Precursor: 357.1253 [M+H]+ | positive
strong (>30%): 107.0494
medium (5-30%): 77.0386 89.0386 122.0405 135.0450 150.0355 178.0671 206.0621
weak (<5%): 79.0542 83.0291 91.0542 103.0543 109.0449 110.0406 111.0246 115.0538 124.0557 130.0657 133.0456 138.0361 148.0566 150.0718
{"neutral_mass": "356.1172", "formula": "C19H17FN2O4", "diagnostic_ions": "109.0449 = fluorobenzyl, 91.0542 = benzyl/tropylium, 77.0386 = phenyl", "smiles": "O=C(O)c1ccc(CNC(=O)c2cc(N3CCCC3=O)ccc2F)cc1", "name": "4-({[2-fluoro-5-(2-oxopyrrolidin-1-yl)phenyl]formamido}methyl)benzoic acid", "instrument": "Bruker timsTOF Pro 2", "collision_energy": "60 eV", "ccs": "187.3"}
